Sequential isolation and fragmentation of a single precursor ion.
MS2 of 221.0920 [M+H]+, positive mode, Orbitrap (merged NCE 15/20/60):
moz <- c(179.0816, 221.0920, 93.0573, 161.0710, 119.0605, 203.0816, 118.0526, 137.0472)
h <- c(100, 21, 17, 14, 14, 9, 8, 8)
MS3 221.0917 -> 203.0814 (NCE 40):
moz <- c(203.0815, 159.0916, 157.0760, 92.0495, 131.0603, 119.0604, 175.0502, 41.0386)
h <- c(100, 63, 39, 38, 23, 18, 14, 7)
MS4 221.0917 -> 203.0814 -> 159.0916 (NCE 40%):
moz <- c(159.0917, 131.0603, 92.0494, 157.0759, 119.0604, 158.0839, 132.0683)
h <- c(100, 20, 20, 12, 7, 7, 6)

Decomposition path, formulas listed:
C11H13N2O3+ -(H2O)-> C11H11N2O2+ -(CO2)-> C10H11N2+
formula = C11H12N2O3
smiles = C(=O)(O)c1ccc2c(c1)NC(=O)CC(C)N2
